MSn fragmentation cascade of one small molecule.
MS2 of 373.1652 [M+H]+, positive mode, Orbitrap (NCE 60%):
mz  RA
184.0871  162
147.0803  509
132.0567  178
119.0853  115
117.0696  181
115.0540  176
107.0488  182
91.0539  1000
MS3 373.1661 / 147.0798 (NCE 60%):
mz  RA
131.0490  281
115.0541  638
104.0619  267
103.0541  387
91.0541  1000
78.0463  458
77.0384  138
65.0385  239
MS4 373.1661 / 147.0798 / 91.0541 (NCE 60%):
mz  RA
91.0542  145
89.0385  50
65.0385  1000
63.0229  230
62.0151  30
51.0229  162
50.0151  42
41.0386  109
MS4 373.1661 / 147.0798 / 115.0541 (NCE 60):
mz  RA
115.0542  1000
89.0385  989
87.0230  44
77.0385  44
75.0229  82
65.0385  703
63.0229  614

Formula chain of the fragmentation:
C22H21N4O2+, minus C12H10N4O gives C10H11O+, minus C3H4O gives C7H7+
C22H21N4O2+, minus C12H10N4O gives C10H11O+, minus CH4O gives C9H7+
Formula: C22H20N4O2
Smiles: COc1ccc(C2(c3nc(-c4cccc(-c5ccnn5C)c4)no3)CC2)cc1
